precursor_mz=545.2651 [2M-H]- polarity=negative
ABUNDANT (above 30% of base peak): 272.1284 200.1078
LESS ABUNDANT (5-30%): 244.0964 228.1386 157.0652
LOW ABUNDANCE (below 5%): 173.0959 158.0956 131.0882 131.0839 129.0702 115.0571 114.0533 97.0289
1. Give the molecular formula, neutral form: C16H19NO3
2. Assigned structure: Cc1ccccc1C1CC1C(=O)NC1(C(=O)O)CCC1
3. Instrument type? Bruker timsTOF Pro 2
4. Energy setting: 60 eV
5. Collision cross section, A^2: 238.1
